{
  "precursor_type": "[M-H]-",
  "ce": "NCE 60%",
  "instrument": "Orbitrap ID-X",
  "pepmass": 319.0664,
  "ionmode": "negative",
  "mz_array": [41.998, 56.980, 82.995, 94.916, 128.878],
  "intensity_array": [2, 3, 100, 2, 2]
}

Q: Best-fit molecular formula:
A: C17H12N4OS
Q: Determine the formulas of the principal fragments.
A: 82.995 C4H3S-
Q: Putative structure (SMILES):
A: O=C(Nc1ccc2nn(-c3ccccc3)nc2c1)c1cccs1
